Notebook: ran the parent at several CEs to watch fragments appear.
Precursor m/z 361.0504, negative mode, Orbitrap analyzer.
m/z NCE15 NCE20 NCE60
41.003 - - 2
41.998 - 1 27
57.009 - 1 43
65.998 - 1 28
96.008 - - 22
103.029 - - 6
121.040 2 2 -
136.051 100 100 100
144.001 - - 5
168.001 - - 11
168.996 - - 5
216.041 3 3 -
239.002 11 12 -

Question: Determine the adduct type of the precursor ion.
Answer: [M-H]-
Question: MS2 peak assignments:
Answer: 57.009 CHN2O-, 41.998 CNO-
Question: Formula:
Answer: C16H12ClFN4O3
Question: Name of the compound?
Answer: N'-[1-(3-chloro-4-fluorophenyl)-2,5-dioxopyrrolidin-3-yl]pyridine-4-carbohydrazide
Question: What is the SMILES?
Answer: N(NC1CC(=O)N(c2ccc(F)c(Cl)c2)C1=O)C(=O)c1ccncc1
